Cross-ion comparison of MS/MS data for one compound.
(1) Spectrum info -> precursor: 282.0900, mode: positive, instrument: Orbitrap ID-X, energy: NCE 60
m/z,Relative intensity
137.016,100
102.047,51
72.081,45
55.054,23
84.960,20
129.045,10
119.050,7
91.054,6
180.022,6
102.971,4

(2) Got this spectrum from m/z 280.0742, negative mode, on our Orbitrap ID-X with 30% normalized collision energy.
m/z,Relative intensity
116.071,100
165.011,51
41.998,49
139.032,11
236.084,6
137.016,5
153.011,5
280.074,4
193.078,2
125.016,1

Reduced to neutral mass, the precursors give 281.0827 from 282.0900 as [M+H]+, 281.0815 from 280.0742 as [M-H]-.
1. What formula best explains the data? C14H16ClNO3
2. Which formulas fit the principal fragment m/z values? from the [M-H]- precursor, 236.084 C13H15ClNO-; 165.011 C9H6ClO-; 139.032 C8H8Cl-; 116.071 C5H10NO2-; 41.998 CNO-
3. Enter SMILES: CC(C)C(NC(=O)C1Cc2ccc(Cl)cc21)C(=O)O
